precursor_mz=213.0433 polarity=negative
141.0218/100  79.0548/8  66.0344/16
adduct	[M-H]-
formula	C9H11ClN2O2
groups	carboxylic acid; pyrazole; aryl chloride
smiles	CC(C(=O)O)n1cc(Cl)c(C2CC2)n1
instrument	Orbitrap ID-X
collision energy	NCE 60%
